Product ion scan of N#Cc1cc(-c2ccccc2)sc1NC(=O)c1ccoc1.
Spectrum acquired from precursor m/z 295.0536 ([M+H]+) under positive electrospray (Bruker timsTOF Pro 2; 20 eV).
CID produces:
295.0543 35
277.0436 8
267.0596 6
227.0282 4
95.0134 100
